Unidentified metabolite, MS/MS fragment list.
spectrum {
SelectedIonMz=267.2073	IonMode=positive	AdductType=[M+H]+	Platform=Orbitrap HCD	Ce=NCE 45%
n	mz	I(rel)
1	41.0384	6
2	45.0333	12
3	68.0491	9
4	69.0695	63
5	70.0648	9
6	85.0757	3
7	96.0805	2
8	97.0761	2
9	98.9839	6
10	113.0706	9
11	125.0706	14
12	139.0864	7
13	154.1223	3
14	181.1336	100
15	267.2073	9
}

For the [M+H]+ case the neutral comes to 267.2073 - 1.0073 = 266.2000 Da.
How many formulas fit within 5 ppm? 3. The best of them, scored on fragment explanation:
C8H26N8S -0.3 ppm, 33%
C12H27FN2O3 -2.1 ppm, 5%
C15H26N2O2 +2.2 ppm, 98%
m/z 181.1336 is explained by C15H26N2O2 as C10H17N2O+; no subformula of C8H26N8S matches it.
Best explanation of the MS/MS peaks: C15H26N2O2 (+2.2 ppm, RDBE 4).
Fragment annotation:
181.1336 C10H17N2O+, loss of C5H10O
139.0864 C7H11N2O+, loss of C8H16O
125.0706 C6H9N2O+, loss of C9H18O
113.0706 C5H9N2O+, loss of C10H18O
70.0648 C4H8N+, loss of C11H19NO2
69.0695 C5H9+, loss of C10H18N2O2
68.0491 C4H6N+, loss of C11H21NO2
45.0333 C2H5O+, loss of C13H22N2O
41.0384 C3H5+, loss of C12H22N2O2
Spectrum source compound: CC(C)C1COC(C(C)(C)C2=NC(C(C)C)CO2)=N1, C15H26N2O2.
